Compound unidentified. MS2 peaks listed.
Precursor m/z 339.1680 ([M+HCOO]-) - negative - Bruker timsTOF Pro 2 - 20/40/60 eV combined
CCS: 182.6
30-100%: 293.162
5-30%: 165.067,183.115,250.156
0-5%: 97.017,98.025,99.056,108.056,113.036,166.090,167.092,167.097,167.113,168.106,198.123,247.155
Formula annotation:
C14H22N4O3
Canonical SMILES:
CC(C)CN1CC(C(=O)NCC(C)c2ncon2)CC1=O
